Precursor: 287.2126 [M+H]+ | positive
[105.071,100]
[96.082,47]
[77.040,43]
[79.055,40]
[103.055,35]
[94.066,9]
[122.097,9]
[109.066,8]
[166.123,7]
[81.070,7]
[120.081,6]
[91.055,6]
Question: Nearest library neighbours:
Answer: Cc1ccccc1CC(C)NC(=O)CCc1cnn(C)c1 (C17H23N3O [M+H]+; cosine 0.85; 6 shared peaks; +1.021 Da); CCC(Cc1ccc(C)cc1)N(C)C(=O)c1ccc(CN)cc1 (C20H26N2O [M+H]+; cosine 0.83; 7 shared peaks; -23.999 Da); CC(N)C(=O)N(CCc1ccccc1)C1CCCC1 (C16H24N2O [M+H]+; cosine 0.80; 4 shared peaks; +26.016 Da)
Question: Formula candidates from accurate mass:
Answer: C15H27FN2O2 (-1.2 ppm), C18H26N2O (+2.8 ppm), C13H26F4N2 (+7.4 ppm), C11H23FN8 (+8.2 ppm); 8 CHNOPSFCl formulas within 10 ppm
Question: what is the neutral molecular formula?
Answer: C18H26N2O
Question: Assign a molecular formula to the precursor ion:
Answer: C18H27N2O+
Question: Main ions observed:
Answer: 105.071 C8H9+; 103.055 C8H7+; 96.082 C6H10N+; 79.055 C6H7+; 77.040 C6H5+
Question: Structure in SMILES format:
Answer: CC(NC(=O)C1(C2CCN(C)CC2)CC1)c1ccccc1
Question: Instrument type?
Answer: Bruker timsTOF Pro 2
Question: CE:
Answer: 60 eV
Question: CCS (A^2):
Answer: 169.2
